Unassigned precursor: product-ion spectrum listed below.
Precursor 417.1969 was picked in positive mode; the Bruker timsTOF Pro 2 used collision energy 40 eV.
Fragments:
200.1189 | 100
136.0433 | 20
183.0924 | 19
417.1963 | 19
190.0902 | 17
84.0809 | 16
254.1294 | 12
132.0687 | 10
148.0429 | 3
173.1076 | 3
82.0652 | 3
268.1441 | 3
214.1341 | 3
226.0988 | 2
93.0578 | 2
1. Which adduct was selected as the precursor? [M+H]+
2. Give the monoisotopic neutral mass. 416.1882
3. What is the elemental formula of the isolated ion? C21H29N4O3S+
4. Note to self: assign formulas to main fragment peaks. 200.1189 C12H14N3+, 183.0924 C12H11N2+, 136.0433 C4H10NO2S+
5. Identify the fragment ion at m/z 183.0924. C12H11N2+
6. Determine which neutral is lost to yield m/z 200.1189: C9H15NO3S
7. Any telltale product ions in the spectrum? 84.0809 = tetrahydropyridinium (piperidine type)
8. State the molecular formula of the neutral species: C21H28N4O3S
9. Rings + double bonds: 10
10. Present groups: amide; sulfonamide; benzene ring; piperidine; pyrazole
11. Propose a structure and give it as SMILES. CCCS(=O)(=O)N1CCC(C(=O)Nc2c3c(nn2-c2ccccc2)CCC3)CC1
